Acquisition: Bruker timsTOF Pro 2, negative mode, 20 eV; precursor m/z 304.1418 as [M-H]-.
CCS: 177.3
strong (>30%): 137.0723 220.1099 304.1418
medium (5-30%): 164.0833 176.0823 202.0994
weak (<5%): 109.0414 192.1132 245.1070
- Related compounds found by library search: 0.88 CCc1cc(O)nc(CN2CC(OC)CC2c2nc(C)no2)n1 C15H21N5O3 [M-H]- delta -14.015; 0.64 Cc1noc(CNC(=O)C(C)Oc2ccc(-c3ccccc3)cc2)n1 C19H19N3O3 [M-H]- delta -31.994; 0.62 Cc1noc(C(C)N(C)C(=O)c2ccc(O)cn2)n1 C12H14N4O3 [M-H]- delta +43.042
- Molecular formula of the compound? C14H19N5O3
- Predicted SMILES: C1(O)CC(c2nc(C)no2)N(Cc2nc(O)cc(CC)n2)C1
